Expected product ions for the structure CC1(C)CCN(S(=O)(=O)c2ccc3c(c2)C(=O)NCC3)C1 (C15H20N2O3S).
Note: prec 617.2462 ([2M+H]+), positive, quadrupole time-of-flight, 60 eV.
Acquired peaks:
    mz: 309.1269, i: 100, assignment: C15H21N2O3S+
    mz: 239.0487, i: 27, assignment: C10H11N2O3S+
    mz: 210.0225, i: 41, assignment: C9H8NO3S+
    mz: 146.0601, i: 35, assignment: C9H8NO+
    mz: 98.0969, i: 61, assignment: C6H12N+
